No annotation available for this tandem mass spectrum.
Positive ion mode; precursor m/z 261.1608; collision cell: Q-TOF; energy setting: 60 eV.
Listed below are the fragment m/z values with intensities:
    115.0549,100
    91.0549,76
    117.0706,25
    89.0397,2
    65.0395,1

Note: [M+H]+ assumed; M = 261.1608 - 1.0073 = 260.1535 Da.
There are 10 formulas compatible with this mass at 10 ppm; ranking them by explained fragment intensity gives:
C12H21FN2O3 -0.4 ppm, 100%
C15H20N2O2 +4.0 ppm, 100%
C8H17FN8O +9.9 ppm, 100%
C8H20N8S +1.4 ppm, 38%
C10H18F2N6 -9.9 ppm, 38%
Equal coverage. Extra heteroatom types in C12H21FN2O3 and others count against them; C15H20N2O2 stands (+4.0 ppm, RDBE 7).
Fragments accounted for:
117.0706 C9H9+, loss of C6H12N2O2
115.0549 C9H7+, loss of C6H14N2O2
91.0549 C7H7+, loss of C8H14N2O2; benzyl/tropylium
Substructures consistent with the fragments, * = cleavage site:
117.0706 *CC=Cc1ccccc1
115.0549 *CC=Cc1ccccc1
The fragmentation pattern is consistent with CC1OCCN(CC=Cc2ccccc2)C1C(N)=O, formula C15H20N2O2.
